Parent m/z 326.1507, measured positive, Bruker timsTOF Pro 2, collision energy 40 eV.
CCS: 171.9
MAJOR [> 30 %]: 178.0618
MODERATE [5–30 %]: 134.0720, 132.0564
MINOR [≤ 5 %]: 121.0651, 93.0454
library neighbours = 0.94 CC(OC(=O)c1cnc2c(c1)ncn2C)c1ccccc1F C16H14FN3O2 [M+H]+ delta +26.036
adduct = [M+H]+
neutral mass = 325.1426
candidate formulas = C18H19N3O3 (+2.4 ppm), C14H25ClFNO4 (-6.7 ppm), C13H17F2N7O (-8.7 ppm), C8H20ClF4N7 (+9.0 ppm), C11H24N3O6P (+9.7 ppm); 39 CHNOPSFCl formulas within 10 ppm
formula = C18H19N3O3
fragments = 178.0618 C8H8N3O2+; 134.0720 C7H8N3+; 132.0564 C7H6N3+
smiles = COc1ccc(C(C)COC(=O)c2cnc3c(c2)ncn3C)cc1
name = 2-(4-methoxyphenyl)propyl 3-methyl-3H-imidazo[4,5-b]pyridine-6-carboxylate
